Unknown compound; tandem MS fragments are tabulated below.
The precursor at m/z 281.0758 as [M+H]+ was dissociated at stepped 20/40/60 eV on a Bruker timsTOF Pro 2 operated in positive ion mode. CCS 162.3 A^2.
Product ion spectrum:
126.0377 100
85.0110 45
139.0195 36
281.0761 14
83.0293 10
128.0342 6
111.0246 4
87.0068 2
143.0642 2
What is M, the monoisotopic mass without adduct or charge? 280.0682
Product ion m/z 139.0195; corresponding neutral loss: C6H10N2S
Predicted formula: C13H13FN2O2S
Which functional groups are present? amide; phenol; benzene ring; thiazole; aryl fluoride
Compound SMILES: Cc1nc(CNC(=O)c2ccc(O)cc2F)c(C)s1
Proper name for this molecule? N-[(2,5-dimethyl-1,3-thiazol-4-yl)methyl]-2-fluoro-4-hydroxybenzamide
